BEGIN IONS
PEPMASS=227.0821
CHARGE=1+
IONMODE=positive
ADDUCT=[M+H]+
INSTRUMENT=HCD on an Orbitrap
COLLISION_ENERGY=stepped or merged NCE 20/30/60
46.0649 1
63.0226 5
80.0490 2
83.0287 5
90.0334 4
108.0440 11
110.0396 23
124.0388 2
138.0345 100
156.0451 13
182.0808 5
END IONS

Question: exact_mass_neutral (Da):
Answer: 226.0754
Question: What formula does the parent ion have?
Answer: C10H12FN2O3+
Question: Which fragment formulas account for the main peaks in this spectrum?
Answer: 156.0451 C7H7FNO2+; 138.0345 C7H5FNO+; 110.0396 C6H5FN+; 108.0440 C6H6NO+; 90.0334 C6H4N+
Question: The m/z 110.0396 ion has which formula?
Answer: C6H5FN+
Question: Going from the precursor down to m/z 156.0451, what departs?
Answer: C3H5NO
Question: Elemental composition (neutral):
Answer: C10H11FN2O3
Question: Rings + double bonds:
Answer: 6
Question: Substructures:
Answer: carboxylic acid; urea; benzene ring; aryl fluoride
Question: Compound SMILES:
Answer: c1cc(F)c(C(=O)O)c(NC(=O)NCC)c1
